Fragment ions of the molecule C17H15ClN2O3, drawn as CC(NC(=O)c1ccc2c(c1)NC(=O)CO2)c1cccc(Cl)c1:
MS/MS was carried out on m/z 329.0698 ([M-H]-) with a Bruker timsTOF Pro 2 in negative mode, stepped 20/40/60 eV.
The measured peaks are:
117.0222 8
118.0304 18 C7H4NO-
119.0377 12
120.0458 19 C7H6NO-
146.0251 6 C8H4NO2-
147.0321 7
301.0767 24 C16H14ClN2O2-
329.0704 100 C17H14ClN2O3-
CCS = 188.2
